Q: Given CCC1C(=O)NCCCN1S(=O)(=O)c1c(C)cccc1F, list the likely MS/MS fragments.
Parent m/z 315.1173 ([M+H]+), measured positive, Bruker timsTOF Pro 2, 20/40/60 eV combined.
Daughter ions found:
BEGIN PEAKS
[82.0663,16.9%]
[83.0303,5.9%]
[109.0456,33.8%]
[114.1160,5.1%]
[125.0407,5.7%]
[173.0070,25.7%]
[244.0811,75.2%]
[287.1232,100.0%]
END PEAKS
